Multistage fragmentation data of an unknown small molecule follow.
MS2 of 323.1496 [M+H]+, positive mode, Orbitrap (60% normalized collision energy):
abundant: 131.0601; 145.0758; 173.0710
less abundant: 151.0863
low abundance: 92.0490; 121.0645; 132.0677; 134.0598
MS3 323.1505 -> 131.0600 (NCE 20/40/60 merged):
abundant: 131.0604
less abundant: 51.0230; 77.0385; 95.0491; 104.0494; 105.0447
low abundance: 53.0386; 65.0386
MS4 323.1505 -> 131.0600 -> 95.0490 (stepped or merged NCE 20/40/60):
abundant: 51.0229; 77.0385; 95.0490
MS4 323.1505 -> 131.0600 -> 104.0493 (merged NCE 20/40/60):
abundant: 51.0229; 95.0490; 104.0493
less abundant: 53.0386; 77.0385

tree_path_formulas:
C18H19N4O2+ -(C10H12N2O2)-> C8H7N2+ -(CHN)-> C7H6N+
Molecular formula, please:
C18H18N4O2
Report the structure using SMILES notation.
COc1ccc(C=NNC(=O)CCc2nc3ccccc3[nH]2)cc1
